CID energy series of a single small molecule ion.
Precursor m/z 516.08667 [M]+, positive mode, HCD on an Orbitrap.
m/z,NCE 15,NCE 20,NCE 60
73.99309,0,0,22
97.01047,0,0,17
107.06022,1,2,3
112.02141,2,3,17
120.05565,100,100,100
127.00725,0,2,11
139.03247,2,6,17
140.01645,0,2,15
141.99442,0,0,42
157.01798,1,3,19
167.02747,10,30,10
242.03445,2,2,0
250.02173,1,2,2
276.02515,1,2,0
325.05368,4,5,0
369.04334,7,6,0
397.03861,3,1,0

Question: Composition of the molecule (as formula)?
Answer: C19H18N9O5S2+
Question: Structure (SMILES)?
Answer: CON=C(C(=O)NC1C(=O)N2C(C(=O)O)=C(C[n+]3ccn4ncccc43)CSC12)c1nsc(N)n1
Question: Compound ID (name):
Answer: Cefozopran
